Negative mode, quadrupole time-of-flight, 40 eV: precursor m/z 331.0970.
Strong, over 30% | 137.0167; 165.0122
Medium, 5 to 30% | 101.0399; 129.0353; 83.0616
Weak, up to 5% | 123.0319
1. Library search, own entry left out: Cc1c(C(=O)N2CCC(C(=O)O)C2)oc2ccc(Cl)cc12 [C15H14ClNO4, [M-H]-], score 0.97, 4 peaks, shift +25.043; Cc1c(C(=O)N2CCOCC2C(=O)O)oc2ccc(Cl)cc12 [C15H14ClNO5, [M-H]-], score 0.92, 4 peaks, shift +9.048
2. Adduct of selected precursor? [M-H]-
3. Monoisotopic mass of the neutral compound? 332.1040
4. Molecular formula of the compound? C16H17ClN4O2
5. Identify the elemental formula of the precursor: C16H16ClN4O2-
6. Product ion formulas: 165.0122 C9H6ClO-; 137.0167 C8H6Cl-; 101.0399 C8H5-
7. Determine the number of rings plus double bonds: 10
8. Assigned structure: Cc1c(C(=O)NCc2nncn2C(C)C)oc2ccc(Cl)cc12
9. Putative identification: 5-chloro-3-methyl-N-{[4-(propan-2-yl)-4H-1,2,4-triazol-3-yl]methyl}-1-benzofuran-2-carboxamide
